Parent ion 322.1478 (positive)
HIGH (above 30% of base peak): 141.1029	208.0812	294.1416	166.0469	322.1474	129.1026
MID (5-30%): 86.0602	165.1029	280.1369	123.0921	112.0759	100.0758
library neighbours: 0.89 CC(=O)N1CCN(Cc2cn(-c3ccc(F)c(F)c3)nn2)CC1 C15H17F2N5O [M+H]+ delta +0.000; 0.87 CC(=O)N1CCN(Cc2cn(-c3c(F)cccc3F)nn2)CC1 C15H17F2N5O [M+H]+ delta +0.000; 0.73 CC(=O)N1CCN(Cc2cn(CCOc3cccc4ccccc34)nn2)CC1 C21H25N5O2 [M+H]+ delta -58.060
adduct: [M+H]+
neutral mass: 321.1401
formula: C15H17F2N5O
fragments: 141.1029 C7H13N2O+, 129.1026 C6H13N2O+, 86.0602 C4H8NO+
name: 1-(4-{[1-(2,5-difluorophenyl)-1H-1,2,3-triazol-4-yl]methyl}piperazin-1-yl)ethan-1-one
smiles: C1CN(Cc2cn(-c3cc(F)ccc3F)nn2)CCN1C(C)=O
instrument: Bruker timsTOF Pro 2
collision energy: 20 eV
ccs: 178.0
